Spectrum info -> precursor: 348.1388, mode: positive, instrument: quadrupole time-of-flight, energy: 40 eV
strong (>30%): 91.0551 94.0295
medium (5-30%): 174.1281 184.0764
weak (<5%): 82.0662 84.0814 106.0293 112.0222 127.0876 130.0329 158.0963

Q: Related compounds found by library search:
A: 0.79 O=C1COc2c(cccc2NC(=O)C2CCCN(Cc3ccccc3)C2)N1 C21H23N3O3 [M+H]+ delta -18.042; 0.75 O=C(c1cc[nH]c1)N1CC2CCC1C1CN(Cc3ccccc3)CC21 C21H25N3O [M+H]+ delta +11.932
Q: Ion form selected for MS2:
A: [M+H]+
Q: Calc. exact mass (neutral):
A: 347.1304
Q: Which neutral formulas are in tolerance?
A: C17H19ClFN5 (+0.6 ppm), C11H23F2N3O5S (-3.2 ppm), C17H21N3O3S (+3.3 ppm); 70 CHNOPSFCl formulas within 10 ppm
Q: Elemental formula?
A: C17H21N3O3S
Q: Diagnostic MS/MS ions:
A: 91.0551 = benzyl/tropylium, 84.0814 = tetrahydropyridinium (piperidine type)
Q: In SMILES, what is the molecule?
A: O=C(NC1CCN(S(=O)(=O)Cc2ccccc2)CC1)c1cc[nH]c1
